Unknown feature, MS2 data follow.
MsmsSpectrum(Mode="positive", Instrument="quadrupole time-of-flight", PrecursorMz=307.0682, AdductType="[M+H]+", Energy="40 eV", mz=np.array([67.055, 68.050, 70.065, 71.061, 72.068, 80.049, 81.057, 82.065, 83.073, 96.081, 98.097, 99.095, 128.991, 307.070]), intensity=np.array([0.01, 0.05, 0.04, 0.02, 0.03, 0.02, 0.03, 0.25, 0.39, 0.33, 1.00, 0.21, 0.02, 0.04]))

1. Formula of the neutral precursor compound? C12H16ClFN2O2S
2. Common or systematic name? 2-chloro-N-(1,4-dimethylpyrrolidin-3-yl)-5-fluorobenzene-1-sulfonamide
3. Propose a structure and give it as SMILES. CC1CN(C)CC1NS(=O)(=O)c1cc(F)ccc1Cl
